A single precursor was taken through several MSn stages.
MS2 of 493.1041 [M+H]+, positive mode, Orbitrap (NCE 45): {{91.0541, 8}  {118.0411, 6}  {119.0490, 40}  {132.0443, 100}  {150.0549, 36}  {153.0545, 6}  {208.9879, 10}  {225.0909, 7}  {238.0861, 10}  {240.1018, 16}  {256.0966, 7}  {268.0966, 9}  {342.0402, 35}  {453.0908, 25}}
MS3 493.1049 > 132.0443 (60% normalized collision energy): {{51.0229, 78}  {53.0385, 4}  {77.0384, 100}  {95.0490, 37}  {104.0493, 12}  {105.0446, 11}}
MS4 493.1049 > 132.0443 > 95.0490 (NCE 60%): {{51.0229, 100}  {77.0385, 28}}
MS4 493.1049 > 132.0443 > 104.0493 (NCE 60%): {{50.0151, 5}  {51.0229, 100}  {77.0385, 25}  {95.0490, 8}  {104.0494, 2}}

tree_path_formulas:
C23H20F3N2O5S+ -(C15H14F3NO4S)-> C8H6NO+ -(CO)-> C7H6N+
Determine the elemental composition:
C23H19F3N2O5S
Inferred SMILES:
c1cc(C(F)(F)F)cc(S(=O)(=O)NCc2ccc(C(=O)Nc3ccc4c(c3)OCCO4)cc2)c1
